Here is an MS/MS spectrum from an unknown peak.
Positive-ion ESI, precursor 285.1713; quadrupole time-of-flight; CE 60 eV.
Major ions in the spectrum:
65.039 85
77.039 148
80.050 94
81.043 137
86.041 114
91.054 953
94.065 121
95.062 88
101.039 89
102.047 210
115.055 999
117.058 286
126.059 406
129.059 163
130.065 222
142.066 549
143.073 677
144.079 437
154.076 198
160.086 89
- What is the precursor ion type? [M+H]+
- What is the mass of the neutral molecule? 284.1637
- Ion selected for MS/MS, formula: C16H21N4O+
- Assignment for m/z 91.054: C7H7+
- To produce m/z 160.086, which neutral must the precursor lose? C7H11NO
- Structurally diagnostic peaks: 77.039 = phenyl
- What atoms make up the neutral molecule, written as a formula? C16H20N4O
- Calc. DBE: 9
- Structure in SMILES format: Cc1ccccc1-n1cc(CN2CC(O)C3(CC3)C2)nn1
